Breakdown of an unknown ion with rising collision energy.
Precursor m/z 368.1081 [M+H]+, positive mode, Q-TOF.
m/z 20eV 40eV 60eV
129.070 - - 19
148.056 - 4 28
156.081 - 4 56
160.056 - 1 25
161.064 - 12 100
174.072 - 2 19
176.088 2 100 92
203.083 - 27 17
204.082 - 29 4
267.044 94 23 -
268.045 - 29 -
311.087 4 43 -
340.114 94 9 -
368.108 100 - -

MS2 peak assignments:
340.114 C15H19FN3O3S+, 311.087 C14H16FN2O3S+, 268.045 C12H11FNO3S+, 204.082 C12H11FNO+, 176.088 C11H11FN+, 174.072 C11H9FN+, 160.056 C10H7FN+, 156.081 C11H10N+
Write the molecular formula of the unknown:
C16H18FN3O4S
Structure, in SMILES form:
C1C(=O)NCCN1S(=O)(=O)c1ccc(C(=O)N2CCC=C(F)C2)cc1
